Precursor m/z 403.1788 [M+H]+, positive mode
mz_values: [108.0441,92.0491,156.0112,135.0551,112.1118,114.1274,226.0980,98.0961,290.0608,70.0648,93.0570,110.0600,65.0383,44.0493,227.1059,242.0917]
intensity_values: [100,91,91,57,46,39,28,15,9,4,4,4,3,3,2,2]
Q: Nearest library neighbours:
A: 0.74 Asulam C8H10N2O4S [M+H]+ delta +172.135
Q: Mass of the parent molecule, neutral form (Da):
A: 402.1726
Q: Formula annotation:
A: C20H26N4O3S
Q: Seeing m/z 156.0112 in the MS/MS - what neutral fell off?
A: C14H21N3O
Q: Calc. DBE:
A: 10
Q: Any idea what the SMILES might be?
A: C1C(C)CN(S(=O)(=O)c2ccc(NC(=O)NCc3cccnc3)cc2)CC1C
Q: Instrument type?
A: Orbitrap ID-X
Q: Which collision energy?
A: NCE 45
